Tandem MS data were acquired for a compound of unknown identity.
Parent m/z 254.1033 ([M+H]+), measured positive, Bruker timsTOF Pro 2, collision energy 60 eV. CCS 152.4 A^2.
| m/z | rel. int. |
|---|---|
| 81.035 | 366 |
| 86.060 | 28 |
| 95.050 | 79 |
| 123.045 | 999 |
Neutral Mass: 253.0950
Precursor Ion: C12H16NO5+
Fragments: 123.045 C7H7O2+; 95.050 C6H7O+; 81.035 C5H5O+
Formula: C12H15NO5
Rdbe: 6
Groups: carboxylic acid, amide, morpholine, furan
Smiles: Cc1cc(C(=O)N2CCOC(C(=O)O)C2)c(C)o1
